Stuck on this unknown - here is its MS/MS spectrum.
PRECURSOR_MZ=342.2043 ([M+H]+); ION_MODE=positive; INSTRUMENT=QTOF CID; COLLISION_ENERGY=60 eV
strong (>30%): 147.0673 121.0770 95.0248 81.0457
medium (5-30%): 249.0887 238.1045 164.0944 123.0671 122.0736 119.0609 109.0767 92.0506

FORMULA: C17H23N7O
SMILES: Cc1nc(NC2CCOC2c2ccnn2C(C)C)c2cnn(C)c2n1
NAME: 1,6-dimethyl-N-[(2S,3S)-2-[1-(propan-2-yl)-1H-pyrazol-5-yl]oxolan-3-yl]-1H-pyrazolo[3,4-d]pyrimidin-4-amine
